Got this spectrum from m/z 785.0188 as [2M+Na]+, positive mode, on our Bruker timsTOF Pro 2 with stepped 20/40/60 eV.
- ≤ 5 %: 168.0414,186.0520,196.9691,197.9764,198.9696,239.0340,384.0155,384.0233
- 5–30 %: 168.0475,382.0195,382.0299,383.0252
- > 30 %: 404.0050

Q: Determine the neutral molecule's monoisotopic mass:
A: 381.0141
Q: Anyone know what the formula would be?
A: C16H12FNO5S2
Q: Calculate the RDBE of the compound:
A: 11
Q: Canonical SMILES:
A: c1cccc2scc(S(=O)(=O)Nc3cc(F)c(C(=O)O)cc3OC)c12
Q: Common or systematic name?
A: 4-(1-benzothiophene-3-sulfonamido)-2-fluoro-5-methoxybenzoic acid
